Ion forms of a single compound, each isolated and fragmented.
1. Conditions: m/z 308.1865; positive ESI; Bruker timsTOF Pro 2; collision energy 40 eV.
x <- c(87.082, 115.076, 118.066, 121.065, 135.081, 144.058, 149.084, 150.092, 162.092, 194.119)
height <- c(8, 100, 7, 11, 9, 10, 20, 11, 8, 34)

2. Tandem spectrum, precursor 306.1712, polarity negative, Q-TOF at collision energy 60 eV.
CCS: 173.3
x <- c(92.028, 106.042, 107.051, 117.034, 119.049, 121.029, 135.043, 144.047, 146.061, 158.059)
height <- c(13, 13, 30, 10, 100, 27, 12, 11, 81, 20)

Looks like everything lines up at 307.1792 from 308.1865 as [M+H]+, 307.1785 from 306.1712 as [M-H]- neutral.
1. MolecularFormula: C17H25NO4
2. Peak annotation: from the [M+H]+ precursor, 194.119 C11H16NO2+, 150.092 C9H12NO+, 149.084 C9H11NO+, 121.065 C8H9O+, 115.076 C6H11O2+
3. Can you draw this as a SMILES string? COc1cccc(C2CN(CCC(C)(C)C(=O)O)CCO2)c1
